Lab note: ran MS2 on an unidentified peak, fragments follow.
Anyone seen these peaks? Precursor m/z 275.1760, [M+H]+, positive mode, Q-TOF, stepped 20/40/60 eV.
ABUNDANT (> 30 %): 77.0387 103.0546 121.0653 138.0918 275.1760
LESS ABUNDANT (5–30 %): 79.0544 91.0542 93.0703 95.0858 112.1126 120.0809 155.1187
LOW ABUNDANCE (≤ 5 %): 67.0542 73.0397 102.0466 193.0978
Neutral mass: 274.1681. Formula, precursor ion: C16H23N2O2+. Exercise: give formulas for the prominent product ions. 138.0918 C8H12NO+, 121.0653 C8H9O+, 103.0546 C8H7+. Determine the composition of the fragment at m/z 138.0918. C8H12NO+. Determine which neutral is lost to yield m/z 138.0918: C8H11NO. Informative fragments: 91.0542 = benzyl/tropylium, 77.0387 = phenyl. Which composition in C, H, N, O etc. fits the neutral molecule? C16H22N2O2. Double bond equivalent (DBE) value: 7. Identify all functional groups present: alcohol, urea, benzene ring. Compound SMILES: O=C(NCCC1=CCCC1)NC(CO)c1ccccc1.
